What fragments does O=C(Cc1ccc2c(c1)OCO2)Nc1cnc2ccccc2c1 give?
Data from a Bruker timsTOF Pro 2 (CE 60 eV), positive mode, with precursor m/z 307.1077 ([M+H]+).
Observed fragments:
+++, > 30 % at m/z 171.056 145.077 118.065 116.050 128.050.
++, 5–30 % at m/z 117.057 135.044 91.054 77.039 143.061 89.039 101.039.
+, ≤ 5 % at m/z 105.033 144.068 90.046 142.053 79.055 146.060.
CCS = 175.9
